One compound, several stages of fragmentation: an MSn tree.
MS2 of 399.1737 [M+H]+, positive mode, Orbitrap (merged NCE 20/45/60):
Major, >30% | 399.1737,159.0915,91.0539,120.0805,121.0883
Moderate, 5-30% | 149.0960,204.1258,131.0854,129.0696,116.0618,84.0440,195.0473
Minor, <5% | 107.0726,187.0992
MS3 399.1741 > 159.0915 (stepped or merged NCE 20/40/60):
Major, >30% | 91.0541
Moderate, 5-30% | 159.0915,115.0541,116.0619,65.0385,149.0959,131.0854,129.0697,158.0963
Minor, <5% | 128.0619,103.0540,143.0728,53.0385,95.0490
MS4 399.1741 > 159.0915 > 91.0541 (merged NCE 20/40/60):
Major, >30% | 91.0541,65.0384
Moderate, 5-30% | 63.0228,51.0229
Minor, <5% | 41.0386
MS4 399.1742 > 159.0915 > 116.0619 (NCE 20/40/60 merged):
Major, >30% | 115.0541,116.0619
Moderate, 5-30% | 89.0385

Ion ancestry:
C22H27N2O3S+ -(C12H16O3S)-> C10H11N2+ -(C3H4N2)-> C7H7+
C22H27N2O3S+ -(C12H16O3S)-> C10H11N2+ -(CH3N2)-> C9H8+
Q: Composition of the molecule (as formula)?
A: C22H26N2O3S
Q: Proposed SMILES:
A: Cc1ccc(N2CC(CNS(=O)(=O)c3ccc4c(c3)CCCC4)CC2=O)cc1
